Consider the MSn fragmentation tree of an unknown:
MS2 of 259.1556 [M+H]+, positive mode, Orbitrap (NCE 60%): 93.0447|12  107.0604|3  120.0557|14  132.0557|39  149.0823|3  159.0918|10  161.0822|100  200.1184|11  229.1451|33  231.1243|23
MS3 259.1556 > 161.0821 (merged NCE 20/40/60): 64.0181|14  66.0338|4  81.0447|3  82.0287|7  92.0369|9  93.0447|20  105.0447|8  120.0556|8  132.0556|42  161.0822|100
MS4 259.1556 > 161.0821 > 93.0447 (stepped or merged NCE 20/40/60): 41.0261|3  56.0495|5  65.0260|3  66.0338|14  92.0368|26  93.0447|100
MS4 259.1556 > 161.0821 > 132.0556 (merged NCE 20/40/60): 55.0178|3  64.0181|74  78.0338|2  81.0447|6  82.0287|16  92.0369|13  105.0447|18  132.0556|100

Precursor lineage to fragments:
C14H19N4O+ -(C6H10O)-> C8H9N4+ -(CH3N)-> C7H6N3+
{"formula": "C14H18N4O", "smiles": "Cc1nc(N2CCC3(CCO3)CC2)c2cc[nH]c2n1"}
